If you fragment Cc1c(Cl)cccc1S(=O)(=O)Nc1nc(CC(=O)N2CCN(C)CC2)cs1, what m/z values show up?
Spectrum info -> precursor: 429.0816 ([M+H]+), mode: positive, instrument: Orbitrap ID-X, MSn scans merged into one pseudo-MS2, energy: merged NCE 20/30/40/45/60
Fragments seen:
over 30%: 101.107 140.004 58.065 114.025 183.046 82.065 84.998
5 to 30%: 139.020 83.073 429.083 70.995 112.009 113.017 69.987 68.979 59.990
